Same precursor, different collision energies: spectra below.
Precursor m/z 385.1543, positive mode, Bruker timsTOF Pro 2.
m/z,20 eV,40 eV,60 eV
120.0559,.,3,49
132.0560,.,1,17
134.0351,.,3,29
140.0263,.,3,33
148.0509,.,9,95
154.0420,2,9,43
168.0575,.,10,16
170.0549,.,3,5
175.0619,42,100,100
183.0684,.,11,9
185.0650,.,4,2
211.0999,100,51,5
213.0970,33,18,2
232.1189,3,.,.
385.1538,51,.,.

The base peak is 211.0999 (C11H16ClN2+) when the collision energy is low and 175.0619 (C8H7N4O+) when it is high.
- What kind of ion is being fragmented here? [M+H]+
- Write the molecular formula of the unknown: C19H21ClN6O
- Deduced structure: Cn1cc(-c2n[nH]cc2C(=O)N2CCCN(c3ccccc3Cl)CC2)cn1
